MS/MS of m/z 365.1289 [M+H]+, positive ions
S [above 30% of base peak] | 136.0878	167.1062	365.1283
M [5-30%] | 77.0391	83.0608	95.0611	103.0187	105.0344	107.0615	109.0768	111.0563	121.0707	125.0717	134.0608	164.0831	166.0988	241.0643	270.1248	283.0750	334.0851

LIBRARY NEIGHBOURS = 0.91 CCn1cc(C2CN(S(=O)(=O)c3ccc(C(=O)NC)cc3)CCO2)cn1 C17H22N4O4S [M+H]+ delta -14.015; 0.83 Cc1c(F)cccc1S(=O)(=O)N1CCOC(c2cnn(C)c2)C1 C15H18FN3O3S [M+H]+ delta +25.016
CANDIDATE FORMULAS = C11H24O13 (-0.2 ppm), C17H21F4O2P (+0.3 ppm), C13H19ClF2N6O2 (-2.7 ppm), C16H20N4O4S (+3.0 ppm), C16H17FN4O5 (+9.1 ppm); 114 CHNOPSFCl formulas within 10 ppm
FORMULA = C16H20N4O4S
FRAGMENTS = 164.0831 C8H10N3O+; 136.0878 C7H10N3+; 134.0608 C8H8NO+; 109.0768 C6H9N2+; 107.0615 C6H7N2+; 105.0344 C7H5O+; 103.0187 C7H3O+; 83.0608 C4H7N2+
SMILES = CNC(=O)c1ccc(S(=O)(=O)N2CCOC(c3cnn(C)c3)C2)cc1
INSTRUMENT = Bruker timsTOF Pro 2
COLLISION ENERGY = stepped 20/40/60 eV
CCS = 175.5
